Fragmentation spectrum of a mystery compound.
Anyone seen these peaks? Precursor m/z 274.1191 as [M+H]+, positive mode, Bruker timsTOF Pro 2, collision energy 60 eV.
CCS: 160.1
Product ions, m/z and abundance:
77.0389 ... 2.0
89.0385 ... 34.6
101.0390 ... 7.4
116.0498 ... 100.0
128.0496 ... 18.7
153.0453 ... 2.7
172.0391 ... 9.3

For [M+H]+ the neutral molecule weighs 274.1191 - 1.0073 = 273.1118.
25 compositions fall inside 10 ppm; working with C14H15N3O3 (+1.8 ppm; RDBE 9).
The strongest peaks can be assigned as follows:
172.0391 C10H6NO2+, loss of C4H10N2O
128.0496 C9H6N+, loss of C5H10N2O3
116.0498 C8H6N+, loss of C6H10N2O3
Matched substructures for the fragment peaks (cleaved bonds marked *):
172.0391 *C(=O)c1cc2ccccc2[nH]c1=O
Structure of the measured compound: 4-[(2-oxo-1,2-dihydroquinolin-3-yl)formamido]butanamide, C14H15N3O3, NC(=O)CCCNC(=O)c1cc2ccccc2[nH]c1=O.
Isomers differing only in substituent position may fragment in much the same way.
